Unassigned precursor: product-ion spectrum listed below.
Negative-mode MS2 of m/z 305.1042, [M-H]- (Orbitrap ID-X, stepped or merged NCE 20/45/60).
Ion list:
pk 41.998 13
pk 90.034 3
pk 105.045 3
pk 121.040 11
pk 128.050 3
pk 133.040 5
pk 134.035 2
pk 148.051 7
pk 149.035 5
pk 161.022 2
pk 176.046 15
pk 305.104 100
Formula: C17H14N4O2
Smiles: O=C(c1cncc2ccccc12)N1CCc2c(nc[nH]c2=O)C1
Name: 7-(isoquinoline-4-carbonyl)-3H,4H,5H,6H,7H,8H-pyrido[3,4-d]pyrimidin-4-one
